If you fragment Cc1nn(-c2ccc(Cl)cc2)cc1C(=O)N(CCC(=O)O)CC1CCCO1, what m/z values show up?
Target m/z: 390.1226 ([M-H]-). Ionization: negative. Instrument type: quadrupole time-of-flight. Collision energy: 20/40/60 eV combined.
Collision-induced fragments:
strong (>30%): 150.011 191.038 [C10H8ClN2-] 318.102 [C16H17ClN3O2-] 390.122 [C19H21ClN3O4-]
weak (<5%): 114.034 175.007 [C9H4ClN2-] 277.075
CCS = 198.2
